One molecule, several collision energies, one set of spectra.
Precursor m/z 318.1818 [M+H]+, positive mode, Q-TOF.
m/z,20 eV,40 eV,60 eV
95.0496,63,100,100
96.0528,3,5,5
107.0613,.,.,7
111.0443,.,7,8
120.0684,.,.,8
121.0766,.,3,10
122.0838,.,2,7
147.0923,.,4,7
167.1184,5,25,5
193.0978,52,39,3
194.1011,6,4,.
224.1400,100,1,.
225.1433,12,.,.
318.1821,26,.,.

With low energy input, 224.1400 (C11H18N3O2+) is the prominent product ion; with high energy input, 95.0496 (C6H7O+) is.
Which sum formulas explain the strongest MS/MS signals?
224.1400 C11H18N3O2+; 193.0978 C10H13N2O2+; 167.1184 C9H15N2O+; 95.0496 C6H7O+
Deduce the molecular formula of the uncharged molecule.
C17H23N3O3
Any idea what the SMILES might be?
Cc1ccc(CN(C)C(=O)C2CCCOC2c2nccn2C)o1
Compound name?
(2R,3R)-N-methyl-2-(1-methyl-1H-imidazol-2-yl)-N-[(5-methylfuran-2-yl)methyl]oxane-3-carboxamide
